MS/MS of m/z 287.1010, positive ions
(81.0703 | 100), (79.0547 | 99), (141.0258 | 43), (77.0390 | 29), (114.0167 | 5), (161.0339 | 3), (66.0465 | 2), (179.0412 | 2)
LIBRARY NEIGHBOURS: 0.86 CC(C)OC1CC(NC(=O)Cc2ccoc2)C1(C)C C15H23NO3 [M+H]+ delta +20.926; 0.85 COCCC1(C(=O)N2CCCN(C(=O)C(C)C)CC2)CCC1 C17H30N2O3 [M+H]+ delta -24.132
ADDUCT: [M+H]+
CANDIDATE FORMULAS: C9H19ClN2O6 (+2.0 ppm), C13H13F3N2O2 (+2.8 ppm), C15H20ClFS (-7.4 ppm); 39 CHNOPSFCl formulas within 10 ppm
FORMULA: C13H13F3N2O2
SMILES: O=C(Nc1cc(C(F)(F)F)c[nH]c1=O)C1CC=CCC1
NAME: N-[2-oxo-5-(trifluoromethyl)-1,2-dihydropyridin-3-yl]cyclohex-3-ene-1-carboxamide
INSTRUMENT: Bruker timsTOF Pro 2
COLLISION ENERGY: 60 eV
CCS: 160.8
